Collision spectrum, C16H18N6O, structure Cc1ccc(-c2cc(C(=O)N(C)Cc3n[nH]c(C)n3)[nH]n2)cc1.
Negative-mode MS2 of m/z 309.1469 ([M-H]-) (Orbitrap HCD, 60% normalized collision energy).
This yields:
40.019 <39> [C2H2N-] / 65.014 <8> [C3HN2-] / 82.040 <3> [C3H4N3-]
116.050 <26> / 125.083 <3> [C5H9N4-] / 157.076 <100> [C10H9N2-]
214.098 <8> [C12H12N3O-]
